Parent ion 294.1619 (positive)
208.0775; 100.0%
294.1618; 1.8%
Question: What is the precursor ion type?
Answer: [M+H]+
Question: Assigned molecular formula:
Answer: C15H20FN3O2
Question: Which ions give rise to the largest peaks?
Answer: 208.0775 C11H11FNO2+
Question: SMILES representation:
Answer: O=C(c1ccc(N2CCOCC2)c(F)c1)N1CCNCC1
Question: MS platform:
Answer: Bruker timsTOF Pro 2
Question: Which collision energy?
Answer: 20 eV
Question: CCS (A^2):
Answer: 171.6
